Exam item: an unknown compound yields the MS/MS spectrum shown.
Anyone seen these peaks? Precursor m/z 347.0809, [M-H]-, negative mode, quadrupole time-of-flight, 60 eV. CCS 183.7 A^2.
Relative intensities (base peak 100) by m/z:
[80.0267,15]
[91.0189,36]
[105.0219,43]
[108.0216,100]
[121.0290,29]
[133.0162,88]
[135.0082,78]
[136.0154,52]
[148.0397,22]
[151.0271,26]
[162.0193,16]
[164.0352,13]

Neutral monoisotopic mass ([M-H]-): 347.0809 + 1.0073 = 348.0882 Da
Within 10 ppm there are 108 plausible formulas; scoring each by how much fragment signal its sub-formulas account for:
C12H14F2N4O6 +0.1 ppm, 100%
C17H17ClN2O4 +1.4 ppm, 100%
C16H17N2O5P +1.9 ppm, 100%
C15H16N4O4S -3.0 ppm, 100%
Equal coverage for C17H17ClN2O4 and C12H14F2N4O6 in the MS/MS; the formula we report is C17H17ClN2O4 (+1.4 ppm, RDBE 10).
Annotated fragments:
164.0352 C8H6NO3-, loss of C9H10ClNO
162.0193 C8H4NO3-, loss of C9H12ClNO
148.0397 C8H6NO2-, loss of C9H10ClNO2
135.0082 C7H3O3-, loss of C10H13ClN2O
121.0290 C7H5O2-, loss of C10H11ClN2O2
91.0189 C6H3O-, loss of C11H13ClN2O3
Rough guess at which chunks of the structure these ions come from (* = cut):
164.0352 *NC(=O)c1ccc(OC)cc1O
162.0193 *CNC(=O)c1ccc(O*)cc1O
135.0082 *Oc1ccc(C(*)=O)c(O)c1
121.0290 *c1ccc(OC)cc1O
Answer: C17H17ClN2O4, COc1ccc(C(=O)NCCNC(=O)c2ccccc2Cl)c(O)c1
